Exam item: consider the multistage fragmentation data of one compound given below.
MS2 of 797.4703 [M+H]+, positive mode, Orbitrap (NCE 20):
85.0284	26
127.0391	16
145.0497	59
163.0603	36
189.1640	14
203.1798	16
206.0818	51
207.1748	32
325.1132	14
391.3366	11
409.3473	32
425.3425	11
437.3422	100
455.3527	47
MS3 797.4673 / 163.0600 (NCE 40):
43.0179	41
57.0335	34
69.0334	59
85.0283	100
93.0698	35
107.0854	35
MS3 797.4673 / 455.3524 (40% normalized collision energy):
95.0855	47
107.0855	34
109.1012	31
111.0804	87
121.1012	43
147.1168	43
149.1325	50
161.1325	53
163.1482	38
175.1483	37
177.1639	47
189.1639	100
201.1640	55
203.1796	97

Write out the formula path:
C42H69O14+, minus C36H58O9 gives C6H11O5+
C42H69O14+, minus C12H22O11 gives C30H47O3+
formula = C42H68O14
np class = Terpenoids > Triterpenoids
smiles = CC1(C)CCC2(C(=O)O)CCC3(C)C(=CCC4C5(C)CCC(OC6OC(CO)C(O)C(O)C6OC6OC(CO)C(O)C(O)C6O)C(C)(CO)C5CCC43C)C2C1
name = (3beta,5xi,9xi)-3-{[2-O-(beta-D-Glucopyranosyl)-beta-D-glucopyranosyl]oxy}-23-hydroxyolean-12-en-28-oic acid
